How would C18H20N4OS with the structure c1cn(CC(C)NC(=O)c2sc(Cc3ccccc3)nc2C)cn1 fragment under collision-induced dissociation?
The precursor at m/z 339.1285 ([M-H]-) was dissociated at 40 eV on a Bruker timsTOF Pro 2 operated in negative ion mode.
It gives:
67.030 <0.07> C3H3N2-, 70.996 <1.00>, 188.055 <0.10> C11H10NS-
